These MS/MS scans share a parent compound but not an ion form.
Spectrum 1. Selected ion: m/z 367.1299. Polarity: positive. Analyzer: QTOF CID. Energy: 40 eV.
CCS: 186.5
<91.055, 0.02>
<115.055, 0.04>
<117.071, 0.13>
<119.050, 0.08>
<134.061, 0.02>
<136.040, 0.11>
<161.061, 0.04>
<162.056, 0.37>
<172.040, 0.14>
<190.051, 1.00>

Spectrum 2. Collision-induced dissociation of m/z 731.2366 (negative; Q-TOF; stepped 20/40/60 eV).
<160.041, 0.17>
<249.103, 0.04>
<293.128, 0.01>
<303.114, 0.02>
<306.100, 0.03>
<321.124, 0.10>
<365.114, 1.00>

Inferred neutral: 366.1226 from 367.1299 as [M+H]+, 366.1219 from 731.2366 as [2M-H]-
From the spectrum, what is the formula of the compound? C20H18N2O5
Formula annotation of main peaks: from the [2M-H]- precursor, 365.114 C20H17N2O5-; 321.124 C19H17N2O3-; 249.103 C16H13N2O-; 160.041 C9H6NO2-
Structural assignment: CC1Oc2c(cccc2C(=O)N2CCc3c(cccc3C(=O)O)C2)NC1=O
